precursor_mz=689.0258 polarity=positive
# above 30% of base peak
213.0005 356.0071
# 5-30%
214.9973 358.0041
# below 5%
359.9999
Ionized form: [2M+Na]+. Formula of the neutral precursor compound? C12H13ClFN3OS2. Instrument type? Bruker timsTOF Pro 2. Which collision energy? 40 eV. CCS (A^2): 247.4.
